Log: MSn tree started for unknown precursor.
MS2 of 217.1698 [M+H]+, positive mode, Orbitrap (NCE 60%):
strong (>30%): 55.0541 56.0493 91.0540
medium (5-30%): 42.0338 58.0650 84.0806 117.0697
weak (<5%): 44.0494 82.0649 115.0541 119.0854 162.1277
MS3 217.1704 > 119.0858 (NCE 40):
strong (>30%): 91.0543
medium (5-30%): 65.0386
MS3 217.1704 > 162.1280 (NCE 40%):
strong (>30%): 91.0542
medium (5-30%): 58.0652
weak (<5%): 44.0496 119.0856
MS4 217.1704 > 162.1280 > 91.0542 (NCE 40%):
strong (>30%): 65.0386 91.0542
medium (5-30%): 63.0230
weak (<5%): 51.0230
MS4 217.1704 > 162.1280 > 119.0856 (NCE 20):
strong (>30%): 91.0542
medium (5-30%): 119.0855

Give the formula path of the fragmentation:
C14H21N2+ -(C5H10N2)-> C9H11+
C14H21N2+ -(C3H5N)-> C11H16N+ -(C4H9N)-> C7H7+
C14H21N2+ -(C3H5N)-> C11H16N+ -(C2H5N)-> C9H11+
{"formula": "C14H20N2", "name": "GSK-LSD1", "smiles": "c1ccc(C2CC2NC2CCNCC2)cc1"}
